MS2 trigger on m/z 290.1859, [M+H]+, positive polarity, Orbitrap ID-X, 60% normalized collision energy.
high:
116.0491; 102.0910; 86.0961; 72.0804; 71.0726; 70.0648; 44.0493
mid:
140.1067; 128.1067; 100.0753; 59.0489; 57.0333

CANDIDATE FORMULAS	C16H23N3O2 (-1.4 ppm), C11H24ClN7 (+1.6 ppm), C11H23F4N3O (+3.1 ppm), C9H23N9S (-3.8 ppm), C9H20FN9O (+3.9 ppm)
FORMULA	C16H23N3O2
FRAGMENTS	116.0491 C8H6N+; 86.0961 C5H12N+; 72.0804 C4H10N+; 70.0648 C4H8N+; 44.0493 C2H6N+
SMILES	CC1COCC(CO)(CNCc2ccc(C#N)cc2)N1C
